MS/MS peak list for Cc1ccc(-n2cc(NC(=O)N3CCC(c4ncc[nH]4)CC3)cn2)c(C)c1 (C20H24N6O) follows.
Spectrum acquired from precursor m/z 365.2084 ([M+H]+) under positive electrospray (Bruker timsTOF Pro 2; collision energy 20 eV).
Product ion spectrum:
Abundant (over 30%): 152.1190, 214.0982. Less abundant (5 to 30%): 178.0986, 365.2098. Low abundance (up to 5%): 188.1191.
CCS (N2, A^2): 198.1
